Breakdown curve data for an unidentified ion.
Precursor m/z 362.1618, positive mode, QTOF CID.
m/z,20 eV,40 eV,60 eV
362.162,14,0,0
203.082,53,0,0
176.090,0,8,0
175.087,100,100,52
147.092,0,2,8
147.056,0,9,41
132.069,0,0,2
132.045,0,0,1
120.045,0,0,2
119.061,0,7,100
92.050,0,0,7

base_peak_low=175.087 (C10H11N2O+); base_peak_high=119.061 (C7H7N2+)
{"adduct": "[M+H]+", "fragments": "203.082 C11H11N2O2+, 175.087 C10H11N2O+, 147.056 C8H7N2O+, 119.061 C7H7N2+", "formula": "C20H19N5O2", "smiles": "CCn1c(=O)n(CC(=O)Nc2cccc(-n3cccn3)c2)c2ccccc21"}
